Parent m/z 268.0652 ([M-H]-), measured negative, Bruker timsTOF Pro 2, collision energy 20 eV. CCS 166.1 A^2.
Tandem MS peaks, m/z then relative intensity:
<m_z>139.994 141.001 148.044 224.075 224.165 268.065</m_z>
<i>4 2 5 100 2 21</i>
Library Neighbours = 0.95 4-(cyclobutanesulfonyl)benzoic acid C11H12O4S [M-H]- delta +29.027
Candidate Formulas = C12H15NO4S (+1.1 ppm), C14H17Cl2N (-4.9 ppm), C11H18Cl2FNO (-9.2 ppm); 23 CHNOPSFCl formulas within 10 ppm
Formula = C12H15NO4S
Smiles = O=C(O)c1ccc(S(=O)(=O)N2CCCCC2)cc1
